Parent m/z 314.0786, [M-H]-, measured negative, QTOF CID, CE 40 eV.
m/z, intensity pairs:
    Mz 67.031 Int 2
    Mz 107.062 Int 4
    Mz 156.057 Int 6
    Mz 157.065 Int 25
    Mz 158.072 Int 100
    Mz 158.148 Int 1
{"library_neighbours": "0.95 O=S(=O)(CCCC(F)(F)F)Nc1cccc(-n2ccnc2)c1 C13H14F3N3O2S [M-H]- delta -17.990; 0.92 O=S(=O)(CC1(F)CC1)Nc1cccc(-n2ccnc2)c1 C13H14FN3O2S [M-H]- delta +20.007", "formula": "C13H15F2N3O2S", "fragments": "158.072 C9H8N3-; 156.057 C9H6N3-", "smiles": "CC(F)(F)CCS(=O)(=O)Nc1cccc(-n2ccnc2)c1"}
